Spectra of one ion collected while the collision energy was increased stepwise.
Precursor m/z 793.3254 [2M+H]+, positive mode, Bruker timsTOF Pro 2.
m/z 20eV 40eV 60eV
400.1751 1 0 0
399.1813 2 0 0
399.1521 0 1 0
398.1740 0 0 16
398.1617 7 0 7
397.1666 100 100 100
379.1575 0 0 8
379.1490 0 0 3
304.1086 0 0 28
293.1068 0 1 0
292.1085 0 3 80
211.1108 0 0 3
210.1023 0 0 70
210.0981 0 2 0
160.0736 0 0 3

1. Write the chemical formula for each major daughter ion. 397.1666 C24H21N4O2+; 304.1086 C18H14N3O2+; 292.1085 C17H14N3O2+; 210.1023 C13H12N3+
2. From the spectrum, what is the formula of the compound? C24H20N4O2
3. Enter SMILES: O=C(Nc1ccccc1-c1nc2ccccc2[nH]1)C1CC(=O)N(c2ccccc2)C1
